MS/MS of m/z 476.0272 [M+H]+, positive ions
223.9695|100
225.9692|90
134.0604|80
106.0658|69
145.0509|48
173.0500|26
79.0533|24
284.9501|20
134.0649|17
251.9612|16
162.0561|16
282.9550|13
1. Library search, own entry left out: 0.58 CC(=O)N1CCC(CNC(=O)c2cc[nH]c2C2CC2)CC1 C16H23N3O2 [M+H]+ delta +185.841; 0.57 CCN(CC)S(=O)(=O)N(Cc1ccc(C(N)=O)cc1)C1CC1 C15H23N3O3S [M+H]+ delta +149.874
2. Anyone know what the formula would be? C20H18BrN3O4S
3. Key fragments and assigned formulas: 282.9550 C10H8BrN2OS+; 162.0561 C9H8NO2+; 134.0604 C8H8NO+; 106.0658 C7H8N+; 79.0533 C6H7+
4. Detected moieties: amide, thioether, benzene ring, pyrimidine, aryl bromide
5. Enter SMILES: CCn1c(SC(C)C(=O)Nc2ccc3c(c2)OCO3)nc2ccc(Br)cc2c1=O
6. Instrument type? Bruker timsTOF Pro 2
7. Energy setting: 60 eV
8. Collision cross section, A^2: 207.5
